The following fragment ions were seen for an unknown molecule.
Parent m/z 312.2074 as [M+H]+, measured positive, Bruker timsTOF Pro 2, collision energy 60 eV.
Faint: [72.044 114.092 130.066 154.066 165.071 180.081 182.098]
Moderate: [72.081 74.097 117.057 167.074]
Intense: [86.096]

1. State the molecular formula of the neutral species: C19H25N3O
2. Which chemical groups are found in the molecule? amide; tertiary amine; benzene ring; indole
3. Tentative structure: N(CC)(CC)C(=O)CN1CC=C(c2c[nH]c3ccccc23)CC1
